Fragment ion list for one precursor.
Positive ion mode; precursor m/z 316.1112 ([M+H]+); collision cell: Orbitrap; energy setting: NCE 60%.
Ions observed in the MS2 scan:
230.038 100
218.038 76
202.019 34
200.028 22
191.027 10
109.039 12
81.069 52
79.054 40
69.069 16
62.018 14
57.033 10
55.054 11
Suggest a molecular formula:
C16H17N3O2S
What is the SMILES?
c1cn(CC2CCCOC2)c(=O)c2cc(-c3cccs3)nn12
Library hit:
5-[(oxan-3-yl)methyl]-2-(thiophen-2-yl)-4H,5H-pyrazolo[1,5-a]pyrazin-4-one
